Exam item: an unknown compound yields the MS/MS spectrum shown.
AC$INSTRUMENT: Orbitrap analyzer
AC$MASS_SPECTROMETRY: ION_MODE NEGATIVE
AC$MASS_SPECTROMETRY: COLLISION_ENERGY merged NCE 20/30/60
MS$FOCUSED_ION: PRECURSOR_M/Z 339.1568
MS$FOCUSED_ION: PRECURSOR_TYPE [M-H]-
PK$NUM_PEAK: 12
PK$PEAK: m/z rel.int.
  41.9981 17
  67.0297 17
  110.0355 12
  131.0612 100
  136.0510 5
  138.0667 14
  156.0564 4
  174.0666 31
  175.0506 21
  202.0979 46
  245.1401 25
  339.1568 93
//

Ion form [M-H]-; neutral M computed as 339.1568 + 1.0073 = 340.1641.
Within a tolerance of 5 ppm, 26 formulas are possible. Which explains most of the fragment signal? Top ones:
C17H28N2OS2 -0.7 ppm, 55%
C16H24N2O6 +1.9 ppm, 53%
C17H20N6O2 -2.1 ppm, 98%
Second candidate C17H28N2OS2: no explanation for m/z 202.0979. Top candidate C17H20N6O2: C11H12N3O-.
Selected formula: C17H20N6O2 (error -2.1 ppm, RDBE 11).
Interpretation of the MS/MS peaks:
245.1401 C13H17N4O-, loss of C4H2N2O
202.0979 C11H12N3O-, loss of C6H7N3O
174.0666 C9H8N3O-, loss of C8H11N3O
131.0612 C8H7N2-, loss of C9H12N4O2
41.9981 CNO-, loss of C16H19N5O; cyanate
Pretty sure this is O=C(c1cc(C)cc2cn[nH]c12)N(CC)CCNC(=O)c1ccn[nH]1 - formula checks out as C17H20N6O2.
